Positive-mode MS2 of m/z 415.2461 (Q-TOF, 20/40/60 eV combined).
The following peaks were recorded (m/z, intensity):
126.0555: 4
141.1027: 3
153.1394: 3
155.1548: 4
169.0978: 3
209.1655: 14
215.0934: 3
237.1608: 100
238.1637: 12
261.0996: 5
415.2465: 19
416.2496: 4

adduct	[M+H]+
neutral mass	414.2379
formula	C21H30N6O3
smiles	Cn1c(=O)n(C)c2nc(NC(=O)CCC(=O)N3CCN(C4CCCC4)CC3)ccc21
name	4-(4-cyclopentylpiperazin-1-yl)-N-{1,3-dimethyl-2-oxo-1H,2H,3H-imidazo[4,5-b]pyridin-5-yl}-4-oxobutanamide
